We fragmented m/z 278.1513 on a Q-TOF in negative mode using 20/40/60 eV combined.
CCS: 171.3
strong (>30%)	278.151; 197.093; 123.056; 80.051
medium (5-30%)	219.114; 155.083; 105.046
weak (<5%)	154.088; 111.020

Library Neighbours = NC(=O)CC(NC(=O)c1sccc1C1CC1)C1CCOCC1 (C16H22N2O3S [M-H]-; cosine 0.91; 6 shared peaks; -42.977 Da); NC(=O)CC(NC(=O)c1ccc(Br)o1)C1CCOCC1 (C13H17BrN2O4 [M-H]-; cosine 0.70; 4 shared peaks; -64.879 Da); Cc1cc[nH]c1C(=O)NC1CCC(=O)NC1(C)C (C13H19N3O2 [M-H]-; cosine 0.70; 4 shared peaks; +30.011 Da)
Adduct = [M-H]-
Candidate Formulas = C14H21N3O3 (+1.0 ppm), C11H22FN3O4 (-3.1 ppm), C9H22ClN7O (+4.1 ppm), C12H26NO4P (-4.9 ppm); 11 CHNOPSFCl formulas within 10 ppm
Formula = C14H21N3O3
Smiles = Cc1[nH]ccc1C(=O)NC(CC(N)=O)C1CCOCC1
